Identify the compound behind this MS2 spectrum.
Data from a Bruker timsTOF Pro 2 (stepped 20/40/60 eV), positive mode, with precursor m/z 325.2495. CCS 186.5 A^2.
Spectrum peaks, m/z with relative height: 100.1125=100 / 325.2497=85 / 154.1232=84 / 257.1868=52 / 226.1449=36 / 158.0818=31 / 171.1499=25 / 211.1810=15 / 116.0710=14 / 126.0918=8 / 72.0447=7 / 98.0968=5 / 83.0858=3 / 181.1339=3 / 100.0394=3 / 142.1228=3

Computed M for [M+H]+: 325.2495 - 1.0073 = 324.2422
Mass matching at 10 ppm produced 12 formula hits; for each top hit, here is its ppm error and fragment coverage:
C11H32N8OS +0.8 ppm, 67%
C18H32N2O3 +2.9 ppm, 100%
C16H34F2N2S +3.5 ppm, 58%
C12H33N6O2P +6.1 ppm, 54%
C11H29FN8O2 +7.6 ppm, 40%
We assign C18H32N2O3, which fits the MS/MS peaks best (+2.9 ppm; RDBE = 4).
MS2 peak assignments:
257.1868 C13H25N2O3+, loss of C5H8
226.1449 C12H20NO3+, loss of C6H13N
211.1810 C12H23N2O+, loss of C6H10O2
171.1499 C9H19N2O+, loss of C9H14O2
158.0818 C7H12NO3+, loss of C11H21N
154.1232 C9H16NO+, loss of C9H17NO2
100.1125 C6H14N+, loss of C12H19NO3
The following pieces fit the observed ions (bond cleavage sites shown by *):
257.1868 *OC(CC)C(=O)NCCC(=O)N1CCCCCC1
226.1449 *C(=O)CCNC(=O)C(CC)OC1CCCC1
171.1499 *NCCC(=O)N1CCCCCC1
158.0818 *OC(CC)C(=O)NCCC(*)=O
Solution: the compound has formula C18H32N2O3 and SMILES C1CCCCN(C(=O)CCNC(=O)C(CC)OC2CCCC2)C1.
